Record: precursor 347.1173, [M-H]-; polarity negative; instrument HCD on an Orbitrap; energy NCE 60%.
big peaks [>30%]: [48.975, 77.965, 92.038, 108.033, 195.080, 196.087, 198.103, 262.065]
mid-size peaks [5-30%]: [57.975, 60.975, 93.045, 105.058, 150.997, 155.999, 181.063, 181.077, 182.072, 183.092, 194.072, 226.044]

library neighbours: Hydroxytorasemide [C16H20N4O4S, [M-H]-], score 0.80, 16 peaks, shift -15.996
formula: C16H20N4O3S
fragments: 262.065 C12H12N3O2S-; 181.077 C12H9N2-; 92.038 C5H4N2-; 77.965 NO2S-; 48.975 HOS-
groups: aniline nitrogen; sulfonamide; urea; benzene ring; pyridine
smiles: c1(Nc2ccncc2S(=O)(=O)NC(=O)NC(C)C)cccc(C)c1
name: Torasemide
